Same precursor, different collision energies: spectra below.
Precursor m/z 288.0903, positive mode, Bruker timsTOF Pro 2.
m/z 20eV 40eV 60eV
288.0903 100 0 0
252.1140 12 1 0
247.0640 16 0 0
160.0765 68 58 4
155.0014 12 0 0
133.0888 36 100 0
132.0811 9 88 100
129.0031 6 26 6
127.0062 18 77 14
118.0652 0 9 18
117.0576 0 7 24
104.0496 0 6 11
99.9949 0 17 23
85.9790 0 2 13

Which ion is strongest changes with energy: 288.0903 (C15H15ClN3O+) at the low end, 132.0811 (C9H10N+) at the high end.
Q: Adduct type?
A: [M+H]+
Q: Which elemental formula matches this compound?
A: C15H14ClN3O
Q: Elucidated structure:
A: Cc1ncc(Cl)c(C(=O)N2CCCc3ccccc32)n1
